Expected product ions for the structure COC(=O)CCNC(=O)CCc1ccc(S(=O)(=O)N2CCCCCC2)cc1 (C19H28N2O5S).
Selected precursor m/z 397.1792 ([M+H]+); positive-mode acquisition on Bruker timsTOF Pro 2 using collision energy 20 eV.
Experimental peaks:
{"peaks": [[98.097,45,"C6H12N+"],[104.071,60,"C4H10NO2+"],[293.133,59,"C15H21N2O2S+"],[294.117,99,"C15H20NO3S+"],[323.142,82,"C16H23N2O3S+"],[365.154,999,"C18H25N2O4S+"],[367.153,99],[397.180,205,"C19H29N2O5S+"]]}
Collision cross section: 190.6
